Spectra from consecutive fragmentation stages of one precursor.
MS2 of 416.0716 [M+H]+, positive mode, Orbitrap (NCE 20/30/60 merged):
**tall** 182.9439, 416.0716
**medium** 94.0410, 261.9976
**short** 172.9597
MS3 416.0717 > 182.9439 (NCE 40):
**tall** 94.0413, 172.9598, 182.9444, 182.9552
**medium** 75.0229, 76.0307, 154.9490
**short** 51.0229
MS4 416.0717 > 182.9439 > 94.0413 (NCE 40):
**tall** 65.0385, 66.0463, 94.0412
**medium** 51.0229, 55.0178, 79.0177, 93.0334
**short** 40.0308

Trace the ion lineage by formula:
C18H19BrN5O2+ -(C11H15N5O)-> C7H4BrO+
From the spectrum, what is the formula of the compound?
C18H18BrN5O2
Identify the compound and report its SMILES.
CCCc1cc(=O)nc(-n2nc(C)cc2NC(=O)c2ccccc2Br)[nH]1
